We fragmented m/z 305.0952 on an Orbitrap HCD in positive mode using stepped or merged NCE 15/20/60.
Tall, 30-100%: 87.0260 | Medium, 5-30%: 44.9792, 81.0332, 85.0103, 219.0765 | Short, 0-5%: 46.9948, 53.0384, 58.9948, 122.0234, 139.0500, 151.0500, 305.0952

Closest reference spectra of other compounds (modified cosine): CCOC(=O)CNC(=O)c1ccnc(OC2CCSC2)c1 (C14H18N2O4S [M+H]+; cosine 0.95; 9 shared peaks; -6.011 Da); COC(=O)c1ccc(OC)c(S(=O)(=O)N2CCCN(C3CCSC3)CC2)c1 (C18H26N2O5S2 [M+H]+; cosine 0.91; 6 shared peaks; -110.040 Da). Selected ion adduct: [M+H]+. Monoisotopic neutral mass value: 304.0882. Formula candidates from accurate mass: C15H16N2O3S (-0.8 ppm), C9H15F3N2O6 (-1.0 ppm), C13H18FO5P (+1.1 ppm), C10H23Cl2N2O2P (+1.7 ppm); 32 CHNOPSFCl formulas within 5 ppm. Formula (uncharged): C15H16N2O3S. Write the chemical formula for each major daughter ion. 219.0765 C11H11N2O3+; 87.0260 C4H7S+; 85.0103 C4H5S+; 81.0332 C5H5O+; 44.9792 CHS+. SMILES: C1CC(Oc2cc(C(=O)NCc3ccco3)ccn2)CS1.
